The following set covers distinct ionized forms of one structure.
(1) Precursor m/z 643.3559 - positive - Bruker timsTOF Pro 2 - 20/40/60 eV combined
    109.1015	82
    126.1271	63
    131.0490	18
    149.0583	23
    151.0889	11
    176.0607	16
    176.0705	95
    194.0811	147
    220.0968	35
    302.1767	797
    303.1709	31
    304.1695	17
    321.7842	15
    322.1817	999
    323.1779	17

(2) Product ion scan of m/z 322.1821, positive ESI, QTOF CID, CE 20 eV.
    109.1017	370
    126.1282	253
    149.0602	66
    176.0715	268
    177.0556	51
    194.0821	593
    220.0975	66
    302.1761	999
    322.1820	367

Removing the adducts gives 321.1743 from 643.3559 as [2M+H]+; 321.1748 from 322.1821 as [M+H]+.
Formula: C18H24FNO3
Fragments: from the [2M+H]+ precursor, 322.1817 C18H25FNO3+; 194.0811 C10H12NO3+; 176.0705 C10H10NO2+; 126.1271 C8H16N+; 109.1015 C8H13+
Smiles: CC(NC(=O)CCc1ccc(C(=O)O)cc1)C1CCC(F)CC1
